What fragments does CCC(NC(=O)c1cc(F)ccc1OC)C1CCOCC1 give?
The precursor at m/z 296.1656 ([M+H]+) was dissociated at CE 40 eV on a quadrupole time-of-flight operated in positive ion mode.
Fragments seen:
LARGE [>30%]: 153.0353. MEDIUM [5-30%]: 110.0169	95.0294. SMALL [<5%]: 138.0122	97.0451.
